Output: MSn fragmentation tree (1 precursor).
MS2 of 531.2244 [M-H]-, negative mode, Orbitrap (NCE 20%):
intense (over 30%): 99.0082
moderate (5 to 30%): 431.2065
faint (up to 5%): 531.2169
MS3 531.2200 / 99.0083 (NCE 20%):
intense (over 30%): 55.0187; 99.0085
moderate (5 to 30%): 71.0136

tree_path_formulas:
C28H35O10-, minus C24H32O7 gives C4H3O3-
Which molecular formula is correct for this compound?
C28H36O10
Chemical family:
Terpene lactones
Annotation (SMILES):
C=C1CCC2C(C)(COC(=O)CCC(=O)O)C(OC(=O)CCC(=O)O)CCC2(C)C1C=CC1=CCOC1=O
Structure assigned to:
Dehydroandrographolide succinate
